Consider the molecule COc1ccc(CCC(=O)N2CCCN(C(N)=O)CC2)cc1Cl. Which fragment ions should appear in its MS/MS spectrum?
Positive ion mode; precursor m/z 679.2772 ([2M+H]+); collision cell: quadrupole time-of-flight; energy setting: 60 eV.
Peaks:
strong (>30%): 101.107 127.087 155.027
medium (5-30%): 144.114 147.071
Ion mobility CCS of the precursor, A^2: 238.6
